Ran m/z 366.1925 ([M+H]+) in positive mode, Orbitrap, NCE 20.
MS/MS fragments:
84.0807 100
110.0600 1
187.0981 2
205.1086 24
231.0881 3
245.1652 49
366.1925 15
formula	C20H23N5O2
smiles	N#Cc1nccnc1OC1CCCN(C(=O)NCCCc2ccccc2)C1
